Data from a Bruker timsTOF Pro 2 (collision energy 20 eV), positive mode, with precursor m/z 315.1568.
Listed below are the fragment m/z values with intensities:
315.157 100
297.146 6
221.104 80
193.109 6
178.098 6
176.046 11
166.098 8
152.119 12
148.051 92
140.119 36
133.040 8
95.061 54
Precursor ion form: [M+H]+. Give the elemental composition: C15H18N6O2. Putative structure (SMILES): CCCCc1cc(NC(=O)Cn2nc3ccccn3c2=O)[nH]n1. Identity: N-(3-butyl-1H-pyrazol-5-yl)-2-{3-oxo-2H,3H-[1,2,4]triazolo[4,3-a]pyridin-2-yl}acetamide.
